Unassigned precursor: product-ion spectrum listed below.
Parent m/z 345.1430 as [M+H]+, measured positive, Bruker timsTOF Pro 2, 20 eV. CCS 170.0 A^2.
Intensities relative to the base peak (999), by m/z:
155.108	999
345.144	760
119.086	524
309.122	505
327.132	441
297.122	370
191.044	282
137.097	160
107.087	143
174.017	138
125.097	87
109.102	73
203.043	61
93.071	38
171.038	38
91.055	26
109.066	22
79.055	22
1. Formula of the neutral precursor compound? C16H19F3N2O3
2. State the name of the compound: N-{[1-(hydroxymethyl)-6-oxabicyclo[3.2.1]octan-5-yl]methyl}-2-(trifluoromethyl)pyridine-3-carboxamide
3. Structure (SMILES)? O=C(NCC12CCCC(CO)(CO1)C2)c1cccnc1C(F)(F)F
